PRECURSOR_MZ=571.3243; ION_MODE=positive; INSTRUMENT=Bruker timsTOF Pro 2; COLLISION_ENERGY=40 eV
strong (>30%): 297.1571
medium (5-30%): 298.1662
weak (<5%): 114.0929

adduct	[2M+Na]+
formula	C16H22N2O2
precursor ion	C32H44N4NaO4+
fragments	297.1571 C16H22N2NaO2+, 114.0929 C6H12NO+
smiles	C1COC(CNC(=O)C2Cc3ccccc3C2)CN1C
